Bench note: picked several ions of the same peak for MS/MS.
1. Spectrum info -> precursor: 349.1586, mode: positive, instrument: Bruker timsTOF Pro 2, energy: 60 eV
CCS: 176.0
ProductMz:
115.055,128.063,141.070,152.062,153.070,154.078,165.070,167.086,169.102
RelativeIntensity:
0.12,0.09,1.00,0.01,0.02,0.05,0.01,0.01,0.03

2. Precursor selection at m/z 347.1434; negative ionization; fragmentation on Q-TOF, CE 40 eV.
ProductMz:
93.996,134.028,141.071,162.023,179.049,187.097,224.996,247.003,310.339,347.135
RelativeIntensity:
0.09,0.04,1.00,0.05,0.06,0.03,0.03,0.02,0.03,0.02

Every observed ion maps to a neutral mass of 348.1513 from 349.1586 as [M+H]+, 348.1507 from 347.1434 as [M-H]-.
What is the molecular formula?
C18H24N2O3S
Fragment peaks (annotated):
from the [M+H]+ precursor, 154.078 C12H10+; 141.070 C11H9+; 128.063 C10H8+
Structure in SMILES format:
CC(Cc1ccc2ccccc2c1)NC(=O)C(C)(C)NS(C)(=O)=O
